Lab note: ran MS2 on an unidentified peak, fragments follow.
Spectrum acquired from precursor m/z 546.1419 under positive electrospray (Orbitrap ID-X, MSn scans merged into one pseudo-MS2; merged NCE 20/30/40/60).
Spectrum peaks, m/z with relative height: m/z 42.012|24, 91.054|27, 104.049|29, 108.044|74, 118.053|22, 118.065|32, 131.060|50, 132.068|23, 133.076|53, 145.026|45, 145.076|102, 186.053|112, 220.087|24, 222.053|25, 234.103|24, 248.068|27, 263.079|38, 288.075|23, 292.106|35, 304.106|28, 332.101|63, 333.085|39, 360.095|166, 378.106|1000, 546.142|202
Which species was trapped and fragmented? [M+H]+. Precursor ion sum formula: C25H23F3N5O4S+. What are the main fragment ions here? 360.095 C18H13F3N3O2+; 332.101 C17H13F3N3O+; 145.026 C7H4F3+. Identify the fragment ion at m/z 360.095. C18H13F3N3O2+. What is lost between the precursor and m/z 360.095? C7H10N2O2S. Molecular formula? C25H22F3N5O4S. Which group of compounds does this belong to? Organoheterocyclic compounds > Pyridines and derivatives > Pyrazolylpyridines. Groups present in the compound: amide; sulfone; benzene ring; pyridine; pyrazole; trifluoromethyl. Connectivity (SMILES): Cc1c(-c2ccnn2C)cc(C(=O)NCc2ccc(S(C)(=O)=O)cn2)c(=O)n1-c1cccc(C(F)(F)F)c1.
